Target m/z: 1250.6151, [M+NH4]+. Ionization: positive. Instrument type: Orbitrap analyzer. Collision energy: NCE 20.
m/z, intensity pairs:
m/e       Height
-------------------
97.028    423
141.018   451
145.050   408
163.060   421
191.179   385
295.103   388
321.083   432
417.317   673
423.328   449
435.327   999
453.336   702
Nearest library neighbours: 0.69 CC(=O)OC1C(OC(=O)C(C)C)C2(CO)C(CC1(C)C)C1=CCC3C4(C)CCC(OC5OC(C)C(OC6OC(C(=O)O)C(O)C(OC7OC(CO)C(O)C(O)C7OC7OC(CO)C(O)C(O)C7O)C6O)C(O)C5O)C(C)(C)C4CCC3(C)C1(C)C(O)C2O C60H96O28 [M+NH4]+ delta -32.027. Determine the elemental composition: C59H92O27. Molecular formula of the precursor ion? C59H96NO27+. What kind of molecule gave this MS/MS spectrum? Terpene glycosides. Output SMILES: CC=C(C)C(=O)OC1C(OC(C)=O)C2(CO)C(CC1(C)C)C1=CCC3C4(C)CCC(OC5OC(C(=O)O)C(O)C(OC6OCC(O)C(OC7OCC(O)C(O)C7O)C6O)C5OC5OC(CO)C(O)C(O)C5O)C(C)(C)C4CCC3(C)C1(C)C(O)C2O.
